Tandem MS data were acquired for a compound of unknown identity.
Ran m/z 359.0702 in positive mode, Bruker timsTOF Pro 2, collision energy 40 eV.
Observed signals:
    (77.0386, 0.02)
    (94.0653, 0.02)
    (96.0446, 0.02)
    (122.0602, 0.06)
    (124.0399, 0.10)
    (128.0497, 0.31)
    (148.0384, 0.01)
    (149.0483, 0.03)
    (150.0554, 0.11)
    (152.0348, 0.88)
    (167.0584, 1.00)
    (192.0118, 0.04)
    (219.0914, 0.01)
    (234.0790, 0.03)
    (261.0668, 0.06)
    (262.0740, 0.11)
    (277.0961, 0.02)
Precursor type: [M+H]+. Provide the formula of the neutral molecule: C17H14N2O5S. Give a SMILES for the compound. COc1ccc(C(=O)O)cc1NS(=O)(=O)c1cccc2cccnc12. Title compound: 4-methoxy-3-(quinoline-8-sulfonamido)benzoic acid.
